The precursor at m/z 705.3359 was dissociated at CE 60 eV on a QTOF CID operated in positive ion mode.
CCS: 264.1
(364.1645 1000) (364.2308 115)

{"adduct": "[2M+Na]+", "formula": "C19H23N3O3", "groups": "amide; phenol; benzene ring; pyrrolidine", "smiles": "CC(C)c1noc(C23CCCC2CN(C(=O)c2cccc(O)c2)C3)n1"}
